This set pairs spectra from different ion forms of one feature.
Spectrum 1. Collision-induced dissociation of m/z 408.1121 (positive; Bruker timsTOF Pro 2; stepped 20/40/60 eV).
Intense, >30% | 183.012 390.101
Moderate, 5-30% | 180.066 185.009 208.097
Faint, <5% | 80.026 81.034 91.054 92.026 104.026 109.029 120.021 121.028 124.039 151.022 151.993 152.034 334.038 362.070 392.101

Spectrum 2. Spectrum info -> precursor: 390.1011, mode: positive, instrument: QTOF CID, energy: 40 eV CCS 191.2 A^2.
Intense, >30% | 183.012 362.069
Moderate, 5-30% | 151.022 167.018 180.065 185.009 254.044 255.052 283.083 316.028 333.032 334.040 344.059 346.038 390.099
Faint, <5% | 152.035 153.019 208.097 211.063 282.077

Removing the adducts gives 407.1048 from 408.1121 as [M+H]+, 407.1044 from 390.1011 as [M+H-H2O]+.
- Which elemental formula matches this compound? C19H21NO7S
- Write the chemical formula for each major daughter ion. from the [M+H]+ precursor, 390.101 C19H20NO6S+, 208.097 C11H14NO3+, 183.012 C8H7O3S+, 180.066 C9H10NO3+, 151.993 C7H4O2S+
- Which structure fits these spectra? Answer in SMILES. CCOc1cc(NC(=O)c2ccccc2S(C)(=O)=O)c(C(=O)O)cc1OCC
